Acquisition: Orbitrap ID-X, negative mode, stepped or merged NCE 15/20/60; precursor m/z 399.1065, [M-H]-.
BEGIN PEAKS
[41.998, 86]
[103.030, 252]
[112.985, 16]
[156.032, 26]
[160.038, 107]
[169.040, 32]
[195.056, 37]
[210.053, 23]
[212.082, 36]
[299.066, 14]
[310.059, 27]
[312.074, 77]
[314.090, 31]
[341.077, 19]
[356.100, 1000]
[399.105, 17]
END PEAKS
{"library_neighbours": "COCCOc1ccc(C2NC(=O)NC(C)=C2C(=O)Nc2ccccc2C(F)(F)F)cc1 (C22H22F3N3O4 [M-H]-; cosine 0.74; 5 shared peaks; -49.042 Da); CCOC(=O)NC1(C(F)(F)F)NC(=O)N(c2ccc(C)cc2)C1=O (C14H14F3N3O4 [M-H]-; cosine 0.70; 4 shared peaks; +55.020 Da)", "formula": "C20H15F3N4O2", "precursor_ion": "C20H14F3N4O2-", "diagnostic_ions": "41.998 = cyanate", "class": "Benzene and substituted derivatives / Trifluoromethylbenzenes", "smiles": "c1c(N2C(=O)NC(c3ccc(C#N)nc3)C(C(C)=O)=C2C)cccc1C(F)(F)F"}
